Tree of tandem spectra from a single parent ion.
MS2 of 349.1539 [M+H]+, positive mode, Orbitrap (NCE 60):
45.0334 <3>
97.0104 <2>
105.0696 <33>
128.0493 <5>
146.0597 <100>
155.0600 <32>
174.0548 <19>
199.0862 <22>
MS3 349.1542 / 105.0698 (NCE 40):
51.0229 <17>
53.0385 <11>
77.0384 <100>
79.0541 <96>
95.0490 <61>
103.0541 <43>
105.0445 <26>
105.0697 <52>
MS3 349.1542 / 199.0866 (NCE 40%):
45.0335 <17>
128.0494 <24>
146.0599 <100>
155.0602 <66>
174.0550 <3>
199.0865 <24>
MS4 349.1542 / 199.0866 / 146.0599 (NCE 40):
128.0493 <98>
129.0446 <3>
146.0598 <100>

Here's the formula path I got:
C21H21N2O3+, minus C13H12N2O3 gives C8H9+
C21H21N2O3+, minus C9H10O2 gives C12H11N2O+, minus C3H3N gives C9H8NO+
1. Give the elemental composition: C21H20N2O3
2. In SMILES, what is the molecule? N(CCOC(=O)Cc1ccc(C)cc1)C(=O)c1ccc2ccccc2n1
